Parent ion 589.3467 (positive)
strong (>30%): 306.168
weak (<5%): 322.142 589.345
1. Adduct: [2M+Na]+
2. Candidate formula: C15H25NO4
3. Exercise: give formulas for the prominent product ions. 306.168 C15H25NNaO4+
4. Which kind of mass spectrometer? Bruker timsTOF Pro 2
5. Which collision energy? 20 eV
6. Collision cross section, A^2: 230.5
